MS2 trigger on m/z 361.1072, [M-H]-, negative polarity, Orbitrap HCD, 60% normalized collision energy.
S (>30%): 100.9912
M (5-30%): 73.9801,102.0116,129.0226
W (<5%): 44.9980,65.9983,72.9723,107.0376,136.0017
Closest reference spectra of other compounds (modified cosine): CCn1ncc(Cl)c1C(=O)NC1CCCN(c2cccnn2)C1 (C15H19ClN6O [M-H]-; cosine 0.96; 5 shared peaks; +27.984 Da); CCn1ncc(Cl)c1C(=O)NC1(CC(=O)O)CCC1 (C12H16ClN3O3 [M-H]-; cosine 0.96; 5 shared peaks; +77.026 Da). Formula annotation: C17H19ClN4O3. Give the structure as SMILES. CCn1ncc(Cl)c1C(=O)Nc1ccc(C(=O)N2CCOCC2)cc1.
